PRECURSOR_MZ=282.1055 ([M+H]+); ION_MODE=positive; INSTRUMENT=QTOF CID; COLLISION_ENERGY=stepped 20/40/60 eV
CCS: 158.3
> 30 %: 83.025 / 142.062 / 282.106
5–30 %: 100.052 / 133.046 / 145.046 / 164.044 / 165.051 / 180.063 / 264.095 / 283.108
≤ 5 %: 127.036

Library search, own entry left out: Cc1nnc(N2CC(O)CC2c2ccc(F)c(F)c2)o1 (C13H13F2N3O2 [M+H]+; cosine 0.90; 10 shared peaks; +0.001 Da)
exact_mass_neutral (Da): 281.0976
Candidate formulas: C13H13F2N3O2 (+2.3 ppm), C10H20ClN3O2S (+6.2 ppm), C15H20ClNS (-8.1 ppm); 22 CHNOPSFCl formulas within 10 ppm
Neutral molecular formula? C13H13F2N3O2
Q: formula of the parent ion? C13H14F2N3O2+
In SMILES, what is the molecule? Cc1nnc(N2CC(O)CC2c2cc(F)ccc2F)o1
What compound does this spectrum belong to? 5-(2,5-difluorophenyl)-1-(5-methyl-1,3,4-oxadiazol-2-yl)pyrrolidin-3-ol
